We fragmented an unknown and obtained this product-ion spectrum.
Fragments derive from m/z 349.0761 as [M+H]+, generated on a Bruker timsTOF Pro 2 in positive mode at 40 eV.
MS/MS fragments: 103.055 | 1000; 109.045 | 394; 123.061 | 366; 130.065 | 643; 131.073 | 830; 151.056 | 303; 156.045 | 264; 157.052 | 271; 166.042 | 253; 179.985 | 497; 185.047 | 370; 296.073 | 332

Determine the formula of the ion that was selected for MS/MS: C17H15ClFN2O3+
Can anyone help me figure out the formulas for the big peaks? 131.073 C9H9N+, 130.065 C9H8N+, 123.061 C8H8F+, 109.045 C7H6F+, 103.055 C8H7+
What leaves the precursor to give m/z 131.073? C8H6ClFNO3
Based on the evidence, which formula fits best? C17H14ClFN2O3
Ring/double-bond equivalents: 11
What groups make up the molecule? amide; benzene ring; aryl fluoride; aryl chloride
Structure, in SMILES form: NC(=O)c1ccc(Cl)c(NC(=O)C2(Oc3ccccc3F)CC2)c1
